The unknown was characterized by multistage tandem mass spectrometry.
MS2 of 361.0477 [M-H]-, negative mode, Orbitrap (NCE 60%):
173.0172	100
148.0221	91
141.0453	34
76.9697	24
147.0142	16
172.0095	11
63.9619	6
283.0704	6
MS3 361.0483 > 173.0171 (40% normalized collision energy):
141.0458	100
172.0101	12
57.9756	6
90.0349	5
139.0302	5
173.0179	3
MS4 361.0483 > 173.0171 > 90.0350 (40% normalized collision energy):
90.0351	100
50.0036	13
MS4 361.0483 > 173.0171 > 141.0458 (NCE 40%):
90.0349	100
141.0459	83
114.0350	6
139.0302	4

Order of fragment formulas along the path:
C17H14FN2O2S2- -(C8H9FO2S)-> C9H5N2S- -(C3HNS)-> C6H4N-
C17H14FN2O2S2- -(C8H9FO2S)-> C9H5N2S- -(S)-> C9H5N2-
FORMULA: C17H15FN2O2S2
SMILES: CS(=O)(=O)Nc1ccc(-c2csc(Cc3ccc(F)cc3)n2)cc1
